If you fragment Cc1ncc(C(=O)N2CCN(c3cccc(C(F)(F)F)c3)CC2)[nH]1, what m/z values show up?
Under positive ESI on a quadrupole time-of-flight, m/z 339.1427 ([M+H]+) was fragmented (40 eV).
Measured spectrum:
**over 30%** 109.040 [C5H5N2O+]
**5 to 30%** 81.045 [C4H5N2+]	188.069 [C9H9F3N+]	231.111 [C11H14F3N2+]
**up to 5%** 152.082 [C7H10N3O+]
CCS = 178.7
